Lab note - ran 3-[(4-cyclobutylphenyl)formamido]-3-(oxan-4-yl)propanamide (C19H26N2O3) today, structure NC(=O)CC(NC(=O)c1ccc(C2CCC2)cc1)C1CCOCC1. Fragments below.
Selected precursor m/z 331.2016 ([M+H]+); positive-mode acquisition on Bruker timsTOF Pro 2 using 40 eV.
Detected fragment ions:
peaks <- data.frame(mz = c(176.1074, 159.0809, 131.0494, 103.0546, 93.0702, 91.0546, 77.0388),
  height = c(52, 999, 658, 50, 29, 26, 20))
Collision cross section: 187.0
